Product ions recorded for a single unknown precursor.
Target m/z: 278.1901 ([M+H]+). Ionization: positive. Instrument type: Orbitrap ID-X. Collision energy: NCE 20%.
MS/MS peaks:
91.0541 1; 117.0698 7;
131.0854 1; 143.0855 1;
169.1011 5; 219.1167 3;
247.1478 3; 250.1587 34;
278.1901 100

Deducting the [M+H]+ adduct from the precursor gives 278.1901 - 1.0073 = 277.1828 Da.
At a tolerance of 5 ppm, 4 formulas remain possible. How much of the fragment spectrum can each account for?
C10H21F2N7 +0.6 ppm, 83%
C20H23N -0.8 ppm, 100%
C12H27N3O2S +1.5 ppm, 66%
Note: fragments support C20H23N best. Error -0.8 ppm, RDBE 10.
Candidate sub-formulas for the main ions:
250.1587 C18H20N+, loss of ethylene (C2H4)
247.1478 C19H19+, loss of methylamine (CH5N)
219.1167 C17H15+, loss of C3H9N
169.1011 C13H13+, loss of C7H11N
117.0698 C9H9+, loss of C11H15N
What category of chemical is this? Benzenoids / Anthracenes
Spectrum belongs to maprotiline (C20H23N); structure given as c1ccc2c(c1)C1CCC2(CCCNC)c2ccccc21.
